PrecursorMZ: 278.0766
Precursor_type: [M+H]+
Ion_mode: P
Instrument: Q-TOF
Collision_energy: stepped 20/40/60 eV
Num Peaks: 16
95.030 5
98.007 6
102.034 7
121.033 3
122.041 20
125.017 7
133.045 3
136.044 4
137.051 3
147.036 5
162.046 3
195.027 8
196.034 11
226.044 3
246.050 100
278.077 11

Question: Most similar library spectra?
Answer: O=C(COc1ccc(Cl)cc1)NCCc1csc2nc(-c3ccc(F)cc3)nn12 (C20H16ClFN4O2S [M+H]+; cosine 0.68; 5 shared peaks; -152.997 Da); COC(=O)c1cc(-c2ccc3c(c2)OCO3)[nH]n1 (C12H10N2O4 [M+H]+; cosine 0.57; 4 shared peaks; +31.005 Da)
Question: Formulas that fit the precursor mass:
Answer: C12H11N3O5 (-2.0 ppm), C13H12FN3OS (+2.9 ppm), C8H12F5N3S (+7.6 ppm), C9H18ClF2NO2S (-7.8 ppm), C14H13FNO2P (+9.1 ppm); 35 CHNOPSFCl formulas within 10 ppm
Question: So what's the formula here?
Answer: C13H12FN3OS
Question: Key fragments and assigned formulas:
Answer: 246.050 C12H9FN3S+, 196.034 C8H7FN3S+, 95.030 C6H4F+
Question: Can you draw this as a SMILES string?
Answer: COCC#CCSc1nnc(-c2ccccc2F)[nH]1
Question: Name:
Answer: 3-(2-fluorophenyl)-5-[(4-methoxybut-2-yn-1-yl)sulfanyl]-4H-1,2,4-triazole
